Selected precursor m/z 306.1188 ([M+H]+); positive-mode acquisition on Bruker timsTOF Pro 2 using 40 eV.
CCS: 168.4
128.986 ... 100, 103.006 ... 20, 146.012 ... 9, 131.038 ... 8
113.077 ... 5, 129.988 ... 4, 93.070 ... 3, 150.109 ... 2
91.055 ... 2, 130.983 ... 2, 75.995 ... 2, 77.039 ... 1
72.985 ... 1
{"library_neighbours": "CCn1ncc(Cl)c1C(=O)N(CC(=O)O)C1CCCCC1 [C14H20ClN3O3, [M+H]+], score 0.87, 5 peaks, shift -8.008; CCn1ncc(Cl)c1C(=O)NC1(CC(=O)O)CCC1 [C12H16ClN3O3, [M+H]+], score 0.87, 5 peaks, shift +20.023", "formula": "C13H18ClF2N3O", "rdbe": "5", "smiles": "CCn1ncc(Cl)c1C(=O)NC1(C(F)F)CCCCC1", "name": "4-chloro-N-[1-(difluoromethyl)cyclohexyl]-1-ethyl-1H-pyrazole-5-carboxamide"}
